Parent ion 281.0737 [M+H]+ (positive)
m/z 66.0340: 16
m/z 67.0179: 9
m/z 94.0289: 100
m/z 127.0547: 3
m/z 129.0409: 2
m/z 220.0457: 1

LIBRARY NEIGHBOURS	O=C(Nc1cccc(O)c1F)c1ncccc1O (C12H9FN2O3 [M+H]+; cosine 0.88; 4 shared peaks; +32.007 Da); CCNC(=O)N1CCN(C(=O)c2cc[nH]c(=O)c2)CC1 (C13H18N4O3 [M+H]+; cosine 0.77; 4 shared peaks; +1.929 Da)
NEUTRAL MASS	280.0659
FORMULA	C13H10F2N2O3
FRAGMENTS	94.0289 C5H4NO+; 66.0340 C4H4N+
SMILES	COc1cc(F)c(NC(=O)c2ncccc2O)cc1F
INSTRUMENT	Bruker timsTOF Pro 2
COLLISION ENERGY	60 eV
CCS	160.2
